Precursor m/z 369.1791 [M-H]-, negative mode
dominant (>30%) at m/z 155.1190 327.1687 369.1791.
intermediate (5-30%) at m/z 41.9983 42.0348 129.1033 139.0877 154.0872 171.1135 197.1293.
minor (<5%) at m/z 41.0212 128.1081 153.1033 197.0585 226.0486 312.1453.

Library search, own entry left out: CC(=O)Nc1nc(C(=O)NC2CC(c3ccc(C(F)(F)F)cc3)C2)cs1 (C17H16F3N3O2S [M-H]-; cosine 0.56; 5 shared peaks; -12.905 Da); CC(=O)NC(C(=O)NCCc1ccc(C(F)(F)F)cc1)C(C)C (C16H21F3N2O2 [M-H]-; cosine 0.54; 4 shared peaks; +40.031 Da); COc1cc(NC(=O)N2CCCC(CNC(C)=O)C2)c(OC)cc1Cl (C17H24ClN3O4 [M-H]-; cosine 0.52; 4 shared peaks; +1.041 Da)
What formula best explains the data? C19H25F3N2O2
Fragment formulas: 327.1687 C17H22F3N2O-; 197.1293 C10H17N2O2-; 171.1135 C8H15N2O2-; 155.1190 C8H15N2O-; 129.1033 C6H13N2O-
What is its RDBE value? 7
Putative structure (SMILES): CCC(C)C(NC(C)=O)C(=O)NC1CC(c2ccc(C(F)(F)F)cc2)C1
Instrument: Orbitrap ID-X, MSn scans merged into one pseudo-MS2
Collision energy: NCE 20/30/40/60 merged
